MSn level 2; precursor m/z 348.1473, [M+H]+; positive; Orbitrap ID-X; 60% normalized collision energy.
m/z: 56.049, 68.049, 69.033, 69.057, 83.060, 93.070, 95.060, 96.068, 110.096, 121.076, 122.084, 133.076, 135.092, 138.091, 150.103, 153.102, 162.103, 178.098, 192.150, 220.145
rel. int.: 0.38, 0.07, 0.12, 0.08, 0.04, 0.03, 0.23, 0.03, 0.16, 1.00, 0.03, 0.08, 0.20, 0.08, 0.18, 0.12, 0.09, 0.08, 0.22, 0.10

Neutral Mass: 347.1401
Formula: C18H22ClN3O2
Rdbe: 9
Smiles: Cc1cnn(CC2CN(C(=O)C(C)(C)Oc3ccc(Cl)cc3)C2)c1
